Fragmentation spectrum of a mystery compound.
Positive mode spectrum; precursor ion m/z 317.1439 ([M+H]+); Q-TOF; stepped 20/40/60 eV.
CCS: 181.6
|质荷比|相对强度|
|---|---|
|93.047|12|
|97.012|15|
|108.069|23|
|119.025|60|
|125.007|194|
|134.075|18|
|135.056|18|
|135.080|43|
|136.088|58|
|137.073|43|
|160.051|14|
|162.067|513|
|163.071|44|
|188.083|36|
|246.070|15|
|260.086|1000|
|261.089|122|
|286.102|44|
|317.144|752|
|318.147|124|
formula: C16H20N4OS
smiles: Cc1ccsc1C(=O)Nc1ccc(N2CCN(C)CC2)nc1
